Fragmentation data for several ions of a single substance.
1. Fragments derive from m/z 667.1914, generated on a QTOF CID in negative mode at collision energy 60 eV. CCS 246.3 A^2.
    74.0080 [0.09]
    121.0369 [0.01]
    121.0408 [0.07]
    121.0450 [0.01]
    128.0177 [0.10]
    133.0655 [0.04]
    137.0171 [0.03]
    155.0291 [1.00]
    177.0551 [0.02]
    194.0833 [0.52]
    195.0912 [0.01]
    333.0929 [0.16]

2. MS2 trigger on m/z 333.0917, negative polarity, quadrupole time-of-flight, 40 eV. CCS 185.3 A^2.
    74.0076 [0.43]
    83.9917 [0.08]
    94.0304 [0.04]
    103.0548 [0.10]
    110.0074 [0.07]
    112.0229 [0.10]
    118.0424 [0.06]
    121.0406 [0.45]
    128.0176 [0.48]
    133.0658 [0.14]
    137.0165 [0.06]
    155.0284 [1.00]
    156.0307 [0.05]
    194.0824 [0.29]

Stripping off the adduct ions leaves 334.0993 from 667.1914 as [2M-H]-, 334.0990 from 333.0917 as [M-H]-.
Which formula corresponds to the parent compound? C16H18N2O4S
Major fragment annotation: from the [2M-H]- precursor, 194.0833 C10H12NO3-; 155.0291 C6H7N2OS-; 137.0171 C6H5N2S-; 133.0655 C9H9O-
Deduced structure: COc1ccc(C(CC(=O)O)NC(=O)CCc2nccs2)cc1
